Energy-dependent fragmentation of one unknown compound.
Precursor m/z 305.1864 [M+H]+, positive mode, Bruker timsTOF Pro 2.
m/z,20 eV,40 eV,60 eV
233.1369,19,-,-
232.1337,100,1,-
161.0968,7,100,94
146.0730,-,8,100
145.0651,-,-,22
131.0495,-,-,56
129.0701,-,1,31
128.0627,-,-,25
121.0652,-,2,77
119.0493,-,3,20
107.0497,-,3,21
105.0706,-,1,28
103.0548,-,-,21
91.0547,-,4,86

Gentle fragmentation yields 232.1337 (C14H18NO2+) as the main ion, while stronger fragmentation makes 146.0730 (C10H10O+) the main ion.
Formula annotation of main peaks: 232.1337 C14H18NO2+, 161.0968 C11H13O+, 146.0730 C10H10O+, 145.0651 C10H9O+, 131.0495 C9H7O+, 129.0701 C10H9+, 128.0627 C10H8+, 121.0652 C8H9O+. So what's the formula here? C17H24N2O3. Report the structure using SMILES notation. CC(NC(=O)COc1cccc2c1CCCC2)C(=O)N(C)C.
